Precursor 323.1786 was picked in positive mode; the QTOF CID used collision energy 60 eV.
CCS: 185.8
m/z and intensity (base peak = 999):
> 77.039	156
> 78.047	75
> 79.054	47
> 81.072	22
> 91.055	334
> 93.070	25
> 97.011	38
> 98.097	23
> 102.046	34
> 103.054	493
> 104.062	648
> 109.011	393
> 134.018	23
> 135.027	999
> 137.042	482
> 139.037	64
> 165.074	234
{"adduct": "[M+H]+", "formula": "C17H26N2O2S", "smiles": "CCSc1ccc(C(C)NC(=O)N2CCC(CO)CC2)cc1"}
